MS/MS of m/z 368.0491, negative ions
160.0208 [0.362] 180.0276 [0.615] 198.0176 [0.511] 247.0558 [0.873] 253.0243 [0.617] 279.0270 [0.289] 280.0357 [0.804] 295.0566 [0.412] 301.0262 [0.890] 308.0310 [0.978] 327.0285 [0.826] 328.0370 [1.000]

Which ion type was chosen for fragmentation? [M-H]-
Neutral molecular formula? C16H11F4N3OS
Annotate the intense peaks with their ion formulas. 328.0370 C16H8F2N3OS-; 308.0310 C16H7FN3OS-; 198.0176 C9H3F3NO-; 180.0276 C9H4F2NO-
Predicted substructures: amide, benzene ring, pyridine, trifluoromethyl, aryl fluoride
Molecular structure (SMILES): Cc1nsc2ncc(C(=O)NC(c3ccc(F)cc3)C(F)(F)F)cc12
Instrument: Bruker timsTOF Pro 2
Energy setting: 40 eV
CCS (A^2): 179.9
